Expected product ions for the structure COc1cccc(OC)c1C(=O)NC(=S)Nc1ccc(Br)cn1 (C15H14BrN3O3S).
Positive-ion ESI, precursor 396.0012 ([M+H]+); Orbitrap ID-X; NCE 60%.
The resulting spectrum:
**big peaks (>30%)** 165.0546 [C9H9O3+]
**mid-size peaks (5-30%)** 122.0362 [C7H6O2+] 150.0311 [C8H6O3+] 168.0417 214.9274 [C6H4BrN2S+]
**small peaks (<5%)** 79.0541 [C6H7+] 107.0128 173.9550
